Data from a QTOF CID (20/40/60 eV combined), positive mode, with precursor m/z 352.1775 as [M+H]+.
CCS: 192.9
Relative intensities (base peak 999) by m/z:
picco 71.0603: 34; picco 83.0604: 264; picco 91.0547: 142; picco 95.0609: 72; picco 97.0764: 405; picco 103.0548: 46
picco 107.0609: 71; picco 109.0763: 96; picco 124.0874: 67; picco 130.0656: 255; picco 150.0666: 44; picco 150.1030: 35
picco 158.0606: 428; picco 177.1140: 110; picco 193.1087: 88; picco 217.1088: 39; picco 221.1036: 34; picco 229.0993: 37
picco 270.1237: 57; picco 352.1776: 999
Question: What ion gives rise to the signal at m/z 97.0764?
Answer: C5H9N2+
Question: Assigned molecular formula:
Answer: C19H21N5O2
Question: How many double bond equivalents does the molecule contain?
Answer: 12
Question: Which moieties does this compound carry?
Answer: amide; secondary amine; benzene ring; piperazine; imidazole
Question: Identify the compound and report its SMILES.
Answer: Cc1ccc(-c2cc(C(=O)N3CCNCC3c3nccn3C)on2)cc1
